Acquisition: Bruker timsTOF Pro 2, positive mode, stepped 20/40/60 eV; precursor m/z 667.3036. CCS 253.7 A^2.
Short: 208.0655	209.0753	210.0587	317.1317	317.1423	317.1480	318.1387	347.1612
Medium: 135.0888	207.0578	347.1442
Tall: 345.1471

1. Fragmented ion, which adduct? [2M+Na]+
2. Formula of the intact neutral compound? C14H22N6OS
3. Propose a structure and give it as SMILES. CCN(CC(C)C#N)C(=O)CSc1nnnn1C1CCCC1
